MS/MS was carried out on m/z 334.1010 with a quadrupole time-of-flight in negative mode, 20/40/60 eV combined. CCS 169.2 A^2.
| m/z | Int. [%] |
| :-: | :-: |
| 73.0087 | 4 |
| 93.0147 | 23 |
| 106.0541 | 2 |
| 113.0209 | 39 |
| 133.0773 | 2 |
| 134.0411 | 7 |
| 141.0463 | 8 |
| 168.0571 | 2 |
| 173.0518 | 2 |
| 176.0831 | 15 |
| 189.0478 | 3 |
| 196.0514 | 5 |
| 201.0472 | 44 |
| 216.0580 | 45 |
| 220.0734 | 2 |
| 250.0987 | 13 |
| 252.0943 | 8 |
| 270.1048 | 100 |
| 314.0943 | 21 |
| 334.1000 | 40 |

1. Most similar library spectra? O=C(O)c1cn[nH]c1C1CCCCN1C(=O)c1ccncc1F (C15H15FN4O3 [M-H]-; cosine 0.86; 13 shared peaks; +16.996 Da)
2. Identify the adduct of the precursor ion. [M-H]-
3. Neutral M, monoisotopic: 335.1081
4. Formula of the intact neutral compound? C16H15F2N3O3
5. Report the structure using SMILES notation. O=C(O)c1cn[nH]c1C1CCCCN1C(=O)c1cccc(F)c1F
